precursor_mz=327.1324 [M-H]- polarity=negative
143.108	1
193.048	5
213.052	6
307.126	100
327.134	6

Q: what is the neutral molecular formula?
C16H19F3N2O2
Label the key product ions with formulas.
307.126 C16H17F2N2O2-; 193.048 C11H7F2O-
Identify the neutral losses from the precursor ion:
FH (hydrogen fluoride) to 307.126
Double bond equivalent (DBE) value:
7
Q: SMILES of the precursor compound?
CC(CC(=O)N1CCC(C(N)=O)C1)c1ccc(C(F)(F)F)cc1
Name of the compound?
1-{3-[4-(trifluoromethyl)phenyl]butanoyl}pyrrolidine-3-carboxamide
Instrument:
Bruker timsTOF Pro 2
Collision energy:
20 eV
CCS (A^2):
176.3
